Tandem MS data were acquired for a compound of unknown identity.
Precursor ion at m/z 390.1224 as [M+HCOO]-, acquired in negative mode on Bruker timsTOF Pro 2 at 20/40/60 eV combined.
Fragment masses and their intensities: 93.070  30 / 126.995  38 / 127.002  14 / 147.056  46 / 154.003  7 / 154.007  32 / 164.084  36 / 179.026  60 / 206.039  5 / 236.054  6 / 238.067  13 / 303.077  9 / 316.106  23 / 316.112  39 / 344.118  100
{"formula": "C18H20ClN3O2", "smiles": "C#CCCC1(CCC(=O)NC2CCCOc3c(Cl)cccc32)N=N1"}
